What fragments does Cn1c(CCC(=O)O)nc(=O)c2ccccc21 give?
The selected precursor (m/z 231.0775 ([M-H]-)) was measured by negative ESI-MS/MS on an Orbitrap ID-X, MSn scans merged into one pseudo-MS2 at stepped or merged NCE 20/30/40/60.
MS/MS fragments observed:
**big peaks** 187.0870 [C11H11N2O-]
**mid-size peaks** 41.9982 [CNO-], 52.0190, 54.0346, 92.0503, 145.0404 [C8H5N2O-], 172.0637 [C10H8N2O-], 231.0768 [C12H11N2O3-]
**small peaks** 158.0480 [C9H6N2O-], 171.0559 [C10H7N2O-], 204.0533
